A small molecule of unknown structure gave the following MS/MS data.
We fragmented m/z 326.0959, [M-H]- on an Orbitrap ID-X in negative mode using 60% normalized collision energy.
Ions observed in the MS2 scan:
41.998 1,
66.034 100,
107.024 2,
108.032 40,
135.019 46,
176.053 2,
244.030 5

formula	C17H17N3O2S
smiles	COc1ccc(NC(=O)CC(c2ccsc2)n2cccc2)cn1
